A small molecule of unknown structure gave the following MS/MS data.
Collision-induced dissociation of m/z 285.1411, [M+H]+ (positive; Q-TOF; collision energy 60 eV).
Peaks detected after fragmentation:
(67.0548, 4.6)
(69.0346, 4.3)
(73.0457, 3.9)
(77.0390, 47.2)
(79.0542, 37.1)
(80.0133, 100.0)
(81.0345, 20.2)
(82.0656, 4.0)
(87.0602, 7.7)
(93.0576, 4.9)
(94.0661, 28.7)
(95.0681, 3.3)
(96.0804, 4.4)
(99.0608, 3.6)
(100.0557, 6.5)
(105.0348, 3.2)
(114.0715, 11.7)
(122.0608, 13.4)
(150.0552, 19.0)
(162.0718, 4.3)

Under [M+H]+, neutral M equals 285.1411 - 1.0073 = 284.1338 Da.
Searched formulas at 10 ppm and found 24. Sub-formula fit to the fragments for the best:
C14H18F2N2O2 +0.7 ppm, 100%
C17H17FN2O +4.7 ppm, 93%
C14H21FN2OS -7.2 ppm, 93%
Under C14H18F2N2O2, m/z 150.0552 reads as C8H8NO2+; under C17H17FN2O it has no valid formula.
Note: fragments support C14H18F2N2O2 best. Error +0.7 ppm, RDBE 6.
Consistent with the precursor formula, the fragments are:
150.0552 C8H8NO2+, loss of C6H11F2N
114.0715 C6H9FN+, loss of C8H10FNO2
87.0602 C5H8F+, loss of C9H11FN2O2
80.0133 C4H2NO+, loss of C10H17F2NO
79.0542 C6H7+, loss of C8H12F2N2O2
For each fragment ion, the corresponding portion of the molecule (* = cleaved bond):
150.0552 *C(=O)c1onc2c1CCCC2
Record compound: 3-(4,4-difluoro-3-methylpiperidine-1-carbonyl)-4,5,6,7-tetrahydro-2,1-benzoxazole [C14H18F2N2O2] CC1CN(C(=O)c2onc3c2CCCC3)CCC1(F)F
